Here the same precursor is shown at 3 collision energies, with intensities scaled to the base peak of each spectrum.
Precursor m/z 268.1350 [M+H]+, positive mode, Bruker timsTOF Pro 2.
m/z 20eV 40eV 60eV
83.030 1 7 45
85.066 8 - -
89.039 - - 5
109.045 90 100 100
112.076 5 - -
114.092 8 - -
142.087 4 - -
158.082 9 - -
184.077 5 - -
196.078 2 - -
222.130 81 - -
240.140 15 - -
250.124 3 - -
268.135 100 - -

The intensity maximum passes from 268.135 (C14H19FNO3+) at low energy to 109.045 (C7H6F+) at high energy.
Q: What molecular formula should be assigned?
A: C14H18FNO3
Q: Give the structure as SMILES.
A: O=C(O)CN(Cc1cccc(F)c1)CC1CCCO1
